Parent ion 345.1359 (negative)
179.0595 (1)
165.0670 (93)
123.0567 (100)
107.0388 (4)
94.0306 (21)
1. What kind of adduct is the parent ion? [M-H]-
2. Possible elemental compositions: C20H18N4O2 (+0.6 ppm), C9H23FN6O5S (-0.8 ppm), C17H19FN4O3 (-2.7 ppm), C16H26O6S (-5.3 ppm), C10H21F3N6O2S (+9.5 ppm); 72 CHNOPSFCl formulas within 10 ppm
3. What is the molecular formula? C17H19FN4O3
4. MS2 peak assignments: 165.0670 C8H9N2O2-, 123.0567 C6H7N2O-
5. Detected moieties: amide; pyridine; pyrrolidine; aryl fluoride
6. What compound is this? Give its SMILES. CC(=O)NCc1cc(OC2CCN(C(=O)c3cc(F)c[nH]3)C2)ccn1
7. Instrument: Bruker timsTOF Pro 2
8. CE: 20/40/60 eV combined
9. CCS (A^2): 174.9
